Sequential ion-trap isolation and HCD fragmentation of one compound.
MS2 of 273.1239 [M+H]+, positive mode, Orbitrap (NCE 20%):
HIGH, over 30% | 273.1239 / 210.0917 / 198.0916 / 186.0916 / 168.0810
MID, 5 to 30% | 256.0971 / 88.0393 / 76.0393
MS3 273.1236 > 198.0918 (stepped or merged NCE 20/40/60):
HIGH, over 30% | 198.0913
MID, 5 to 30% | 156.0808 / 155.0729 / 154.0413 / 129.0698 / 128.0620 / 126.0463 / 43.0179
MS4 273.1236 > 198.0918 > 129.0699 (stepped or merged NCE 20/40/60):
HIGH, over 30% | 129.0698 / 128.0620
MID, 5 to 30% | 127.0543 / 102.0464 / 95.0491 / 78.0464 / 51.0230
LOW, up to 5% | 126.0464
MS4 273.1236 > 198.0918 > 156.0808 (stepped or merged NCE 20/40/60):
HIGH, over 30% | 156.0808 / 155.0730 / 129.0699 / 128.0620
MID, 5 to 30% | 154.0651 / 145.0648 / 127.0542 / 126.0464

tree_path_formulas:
C15H17N2O3+ -(C2H5NO2)-> C13H12NO+ -(C3H3NO)-> C10H9+
C15H17N2O3+ -(C2H5NO2)-> C13H12NO+ -(C2H2O)-> C11H10N+
1. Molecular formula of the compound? C15H16N2O3
2. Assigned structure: CC(=O)c1ccc2cc(NCC(N)C(=O)O)ccc2c1
3. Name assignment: L-ANAP
